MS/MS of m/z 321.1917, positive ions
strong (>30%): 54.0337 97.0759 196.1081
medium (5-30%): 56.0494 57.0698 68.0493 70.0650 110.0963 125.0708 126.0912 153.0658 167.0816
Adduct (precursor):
[M+H]+
Neutral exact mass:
320.1848
Which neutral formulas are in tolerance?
C14H26F2N4S (-0.6 ppm), C16H24N4O3 (-1.3 ppm), C15H28O7 (+2.9 ppm), C9H24N10OS (-3.4 ppm), C13H25FN4O4 (-4.9 ppm); 11 CHNOPSFCl formulas within 5 ppm
Deduce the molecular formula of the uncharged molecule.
C16H24N4O3
Top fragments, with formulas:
196.1081 C9H14N3O2+, 97.0759 C5H9N2+, 54.0337 C3H4N+
What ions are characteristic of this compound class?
57.0698 = butyl cation
Give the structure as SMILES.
CCN1C(=O)C2CN(Cc3nc(C(C)(C)C)co3)CCN2C1=O
Instrument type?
Orbitrap ID-X
Which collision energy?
NCE 60
